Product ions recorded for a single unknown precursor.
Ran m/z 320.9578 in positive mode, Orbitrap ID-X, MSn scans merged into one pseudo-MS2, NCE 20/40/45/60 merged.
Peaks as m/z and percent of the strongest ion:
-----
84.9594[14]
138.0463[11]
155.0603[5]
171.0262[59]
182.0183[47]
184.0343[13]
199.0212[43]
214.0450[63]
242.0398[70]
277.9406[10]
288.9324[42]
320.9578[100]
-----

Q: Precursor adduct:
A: [M+H]+
Q: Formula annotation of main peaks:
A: 288.9324 C13H6BrOS+, 242.0398 C14H10O2S+, 214.0450 C13H10OS+, 199.0212 C12H7OS+, 182.0183 C12H6S+
Q: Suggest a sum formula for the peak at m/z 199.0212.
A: C12H7OS+
Q: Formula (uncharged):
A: C14H9BrO2S
Q: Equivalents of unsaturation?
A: 10
Q: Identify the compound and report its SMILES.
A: COc1cc2ccccc2c(=O)c2cc(Br)sc12
